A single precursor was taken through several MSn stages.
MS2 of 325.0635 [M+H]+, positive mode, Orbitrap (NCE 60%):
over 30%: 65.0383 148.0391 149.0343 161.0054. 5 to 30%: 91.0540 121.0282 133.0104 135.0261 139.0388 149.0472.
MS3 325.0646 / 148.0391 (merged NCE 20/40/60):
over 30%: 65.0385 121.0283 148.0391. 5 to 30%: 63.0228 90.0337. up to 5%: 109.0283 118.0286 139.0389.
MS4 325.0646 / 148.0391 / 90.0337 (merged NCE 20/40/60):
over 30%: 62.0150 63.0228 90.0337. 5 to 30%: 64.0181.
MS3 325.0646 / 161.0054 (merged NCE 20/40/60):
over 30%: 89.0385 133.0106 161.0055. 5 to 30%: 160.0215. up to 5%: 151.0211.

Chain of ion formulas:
C17H13N2O3S+, minus C9H7NOS gives C8H6NO2+, minus C2H2O2 gives C6H4N+
C17H13N2O3S+, minus C8H8N2O2 gives C9H5OS+
Elemental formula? C17H12N2O3S. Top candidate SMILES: s1cc(C(=O)NN=Cc2ccc3c(c2)OCO3)c2ccccc12.
